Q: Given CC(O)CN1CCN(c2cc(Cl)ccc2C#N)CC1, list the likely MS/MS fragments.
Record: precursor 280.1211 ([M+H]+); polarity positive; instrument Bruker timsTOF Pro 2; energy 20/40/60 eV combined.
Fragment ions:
84.0819 3 C5H10N+
100.0188 3 C7H2N+
111.0005 2 C6H4Cl+
117.0579 4 C8H7N+
135.9956 6 C7H3ClN+
138.0112 3 C7H5ClN+
143.0610 3 C9H7N2+
144.0688 5 C9H8N2+
155.0610 4 C10H7N2+
156.0689 4 C10H8N2+
163.0066 22 C8H4ClN2+
164.0045 5
165.0231 5 C8H6ClN2+
179.0380 14 C9H8ClN2+
191.0380 27 C10H8ClN2+
204.0340 5 C10H7ClN3+
218.0486 3 C11H9ClN3+
219.0569 20
262.1114 46 C14H17ClN3+
280.1217 100 C14H19ClN3O+
Ion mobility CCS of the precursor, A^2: 167.4
